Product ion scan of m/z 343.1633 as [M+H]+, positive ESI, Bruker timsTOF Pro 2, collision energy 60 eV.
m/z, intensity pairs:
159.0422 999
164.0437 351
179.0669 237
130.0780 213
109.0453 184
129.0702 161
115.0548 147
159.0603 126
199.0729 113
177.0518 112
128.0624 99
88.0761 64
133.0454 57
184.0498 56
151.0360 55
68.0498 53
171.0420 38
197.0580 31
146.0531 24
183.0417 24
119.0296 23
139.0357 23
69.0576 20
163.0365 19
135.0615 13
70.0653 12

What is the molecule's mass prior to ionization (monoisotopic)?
342.1555
Formula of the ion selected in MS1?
C17H22F3N2O2+
Assign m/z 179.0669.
C11H9F2+
How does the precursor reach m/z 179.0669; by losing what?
C6H13FN2O2
Based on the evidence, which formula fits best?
C17H21F3N2O2
Please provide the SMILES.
O=C(CNC(c1cccc(C(F)(F)F)c1)C1CC1)N1CCOCC1
